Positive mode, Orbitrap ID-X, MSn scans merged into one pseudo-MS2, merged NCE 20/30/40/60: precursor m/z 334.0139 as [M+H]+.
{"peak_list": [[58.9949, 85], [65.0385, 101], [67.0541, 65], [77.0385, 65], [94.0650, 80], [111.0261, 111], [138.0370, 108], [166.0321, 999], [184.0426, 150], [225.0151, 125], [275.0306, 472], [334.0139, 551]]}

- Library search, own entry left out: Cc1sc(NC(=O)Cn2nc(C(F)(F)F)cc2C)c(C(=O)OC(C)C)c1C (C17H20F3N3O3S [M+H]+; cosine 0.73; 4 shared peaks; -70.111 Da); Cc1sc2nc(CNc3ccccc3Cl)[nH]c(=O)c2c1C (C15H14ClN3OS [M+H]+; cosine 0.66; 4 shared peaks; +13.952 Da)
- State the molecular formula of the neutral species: C14H11N3OS3
- Predicted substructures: thioether, thiophene, pyrimidine
- Structure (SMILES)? C1(c2cccs2)=Nn2c(nc3sc(C)c(C)c3c2=O)SC1
- What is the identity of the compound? 7,8-dimethyl-2-(2-thienyl)-3H,9H-thieno[2',3':4,5]pyrimido[2,1-b][1,3,4]thiadiazin-9-one
